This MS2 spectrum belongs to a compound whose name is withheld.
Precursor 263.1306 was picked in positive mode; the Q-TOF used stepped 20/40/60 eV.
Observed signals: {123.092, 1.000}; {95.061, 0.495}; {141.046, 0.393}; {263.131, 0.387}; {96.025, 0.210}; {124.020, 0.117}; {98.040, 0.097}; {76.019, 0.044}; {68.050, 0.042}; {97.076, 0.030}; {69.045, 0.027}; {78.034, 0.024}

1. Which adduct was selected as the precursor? [M+H]+
2. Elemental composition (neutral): C13H15FN4O
3. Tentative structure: CCn1cc(C(C)NC(=O)c2cncc(F)c2)cn1
4. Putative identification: N-[1-(1-ethyl-1H-pyrazol-4-yl)ethyl]-5-fluoropyridine-3-carboxamide
